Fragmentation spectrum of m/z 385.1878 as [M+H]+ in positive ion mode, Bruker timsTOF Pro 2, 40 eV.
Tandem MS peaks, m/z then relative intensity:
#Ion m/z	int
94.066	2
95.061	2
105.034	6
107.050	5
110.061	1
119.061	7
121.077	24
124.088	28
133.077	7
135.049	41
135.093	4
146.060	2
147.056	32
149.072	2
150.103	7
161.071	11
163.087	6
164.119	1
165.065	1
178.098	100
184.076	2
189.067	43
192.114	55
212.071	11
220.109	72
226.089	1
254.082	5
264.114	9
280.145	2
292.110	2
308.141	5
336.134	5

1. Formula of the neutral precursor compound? C20H24N4O4
2. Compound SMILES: CN(Cc1ccc(C(=O)O)cc1)C(=O)C1CCC(=O)N(C)C1c1cnn(C)c1
